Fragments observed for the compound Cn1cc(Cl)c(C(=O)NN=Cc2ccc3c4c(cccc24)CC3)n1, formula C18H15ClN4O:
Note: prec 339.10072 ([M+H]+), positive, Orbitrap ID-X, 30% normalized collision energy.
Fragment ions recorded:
143.00058 | 85.3; 150.09130 | 2.5; 153.06993 | 2.9; 160.02721 | 45.4; 180.08091 | 100.0; 181.07638 | 3.1; 185.02260 | 6.9; 192.12578 | 2.1; 339.10081 | 13.9
